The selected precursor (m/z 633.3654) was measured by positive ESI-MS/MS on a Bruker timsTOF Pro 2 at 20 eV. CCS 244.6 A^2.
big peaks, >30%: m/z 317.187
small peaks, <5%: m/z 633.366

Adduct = [2M+H]+
Formula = C18H24N2O3
